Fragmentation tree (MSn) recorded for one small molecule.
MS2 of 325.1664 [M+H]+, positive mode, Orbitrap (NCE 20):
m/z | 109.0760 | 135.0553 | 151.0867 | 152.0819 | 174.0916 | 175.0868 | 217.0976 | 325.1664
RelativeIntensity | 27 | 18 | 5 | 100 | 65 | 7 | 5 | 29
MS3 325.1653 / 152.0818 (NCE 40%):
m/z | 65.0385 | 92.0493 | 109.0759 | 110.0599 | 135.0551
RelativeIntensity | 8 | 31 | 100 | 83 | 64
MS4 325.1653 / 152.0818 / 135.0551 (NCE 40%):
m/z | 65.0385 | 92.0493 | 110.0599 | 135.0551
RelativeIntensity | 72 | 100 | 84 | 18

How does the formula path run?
C18H21N4O2+, minus C11H11NO gives C7H10N3O+, minus H3N gives C7H7N2O+
{"formula": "C18H20N4O2", "smiles": "Cc1ccc(N2CC(NC(=O)Nc3cccc(C)n3)CC2=O)cc1"}
